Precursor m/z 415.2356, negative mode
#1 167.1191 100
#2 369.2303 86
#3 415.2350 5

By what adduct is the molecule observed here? [M+HCOO]-. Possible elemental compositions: C15H36Cl2N6 (-1.2 ppm), C21H30N4O2 (+1.4 ppm), C16H28F2N8 (-8.4 ppm); 36 CHNOPSFCl formulas within 10 ppm. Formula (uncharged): C21H30N4O2. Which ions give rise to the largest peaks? 369.2303 C21H29N4O2-, 167.1191 C9H15N2O-. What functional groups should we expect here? amide, aniline nitrogen, urea, benzene ring, piperidine. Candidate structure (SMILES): CN1CCC(CNC(=O)N2CCCC(C(=O)NC3CC3)C2)c2ccccc21. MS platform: Bruker timsTOF Pro 2. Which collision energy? 20 eV. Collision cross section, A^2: 205.6.
